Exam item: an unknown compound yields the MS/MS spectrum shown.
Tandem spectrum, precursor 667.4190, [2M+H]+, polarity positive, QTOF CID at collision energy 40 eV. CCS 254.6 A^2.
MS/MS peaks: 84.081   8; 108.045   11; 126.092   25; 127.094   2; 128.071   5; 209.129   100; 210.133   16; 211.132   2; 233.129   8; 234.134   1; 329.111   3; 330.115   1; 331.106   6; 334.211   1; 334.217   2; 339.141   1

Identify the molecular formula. C18H27N3O3. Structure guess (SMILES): COC1CCN(C(=O)c2ccc(C3CCCCN3C(C)=O)n2C)C1.
